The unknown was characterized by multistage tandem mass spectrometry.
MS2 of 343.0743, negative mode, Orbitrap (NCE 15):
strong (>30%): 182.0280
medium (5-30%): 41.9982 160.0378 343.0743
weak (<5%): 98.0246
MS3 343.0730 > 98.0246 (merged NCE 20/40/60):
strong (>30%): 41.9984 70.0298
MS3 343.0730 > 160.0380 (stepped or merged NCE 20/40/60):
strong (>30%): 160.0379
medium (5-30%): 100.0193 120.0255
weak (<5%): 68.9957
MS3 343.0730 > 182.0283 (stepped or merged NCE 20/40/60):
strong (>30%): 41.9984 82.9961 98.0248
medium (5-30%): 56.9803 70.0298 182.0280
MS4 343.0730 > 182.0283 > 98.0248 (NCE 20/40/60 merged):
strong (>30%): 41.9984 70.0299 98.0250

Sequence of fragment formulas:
C15H14F3N2O2S- -(C11H10F3NS)-> C4H4NO2-
C15H14F3N2O2S- -(C8H9NO2S)-> C7H5F3N-
C15H14F3N2O2S- -(C7H6F3N)-> C8H8NO2S- -(C4H4S)-> C4H4NO2-
{"adduct": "[M-H]-", "formula": "C15H15F3N2O2S", "smiles": "CC(O)(CNC(=O)Nc1cccc(C(F)(F)F)c1)c1cccs1"}
